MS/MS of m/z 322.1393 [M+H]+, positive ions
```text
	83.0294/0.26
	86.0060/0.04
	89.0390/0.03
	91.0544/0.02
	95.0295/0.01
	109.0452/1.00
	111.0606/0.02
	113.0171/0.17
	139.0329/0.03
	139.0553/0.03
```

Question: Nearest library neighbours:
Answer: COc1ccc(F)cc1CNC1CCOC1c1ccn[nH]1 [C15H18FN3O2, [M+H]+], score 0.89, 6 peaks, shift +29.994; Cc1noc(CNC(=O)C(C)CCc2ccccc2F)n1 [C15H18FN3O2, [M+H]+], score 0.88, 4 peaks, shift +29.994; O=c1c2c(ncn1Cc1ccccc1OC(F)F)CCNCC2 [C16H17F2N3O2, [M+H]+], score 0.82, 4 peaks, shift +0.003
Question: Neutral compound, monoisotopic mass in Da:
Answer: 321.1311
Question: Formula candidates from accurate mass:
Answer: C8H22ClF2N7S (+1.9 ppm), C16H20FN3OS (+2.8 ppm), C17H21FNO2P (+8.2 ppm); 42 CHNOPSFCl formulas within 10 ppm
Question: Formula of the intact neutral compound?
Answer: C16H20FN3OS
Question: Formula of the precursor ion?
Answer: C16H21FN3OS+
Question: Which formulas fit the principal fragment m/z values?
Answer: 113.0171 C4H5N2S+, 109.0452 C7H6F+, 83.0294 C5H4F+
Question: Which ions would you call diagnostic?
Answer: 109.0452 = fluorobenzyl
Question: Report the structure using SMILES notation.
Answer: COc1ccc(F)cc1CNC1CCN(c2nccs2)CC1
Question: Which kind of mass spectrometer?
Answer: Bruker timsTOF Pro 2
Question: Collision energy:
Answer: 60 eV
Question: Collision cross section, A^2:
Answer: 170.0
